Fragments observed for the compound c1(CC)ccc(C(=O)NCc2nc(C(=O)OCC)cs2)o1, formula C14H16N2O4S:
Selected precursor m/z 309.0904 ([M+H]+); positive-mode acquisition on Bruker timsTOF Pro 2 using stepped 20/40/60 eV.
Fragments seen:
**high [> 30 %]** 123.0447
**mid [5–30 %]** 263.0494 309.0911 170.0279 166.9922 213.0337
**low [≤ 5 %]** 141.9965 121.0287
Collision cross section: 173.4
